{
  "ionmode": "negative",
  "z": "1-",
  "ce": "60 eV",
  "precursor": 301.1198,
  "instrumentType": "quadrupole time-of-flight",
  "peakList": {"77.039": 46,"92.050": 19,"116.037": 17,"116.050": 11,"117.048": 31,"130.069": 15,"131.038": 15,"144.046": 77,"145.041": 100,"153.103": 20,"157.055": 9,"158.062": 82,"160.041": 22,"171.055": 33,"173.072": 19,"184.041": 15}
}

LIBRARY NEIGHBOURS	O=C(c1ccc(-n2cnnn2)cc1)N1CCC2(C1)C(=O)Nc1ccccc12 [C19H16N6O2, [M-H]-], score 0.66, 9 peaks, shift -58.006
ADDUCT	[M-H]-
FORMULA	C16H18N2O4
FRAGMENTS	171.055 C10H7N2O-; 158.062 C10H8NO-; 145.041 C8H5N2O-; 144.046 C9H6NO-; 77.039 C6H5-
SMILES	C12(C(=O)O)CCC(=O)N1c1ccccc1C(=O)N2CC(C)C
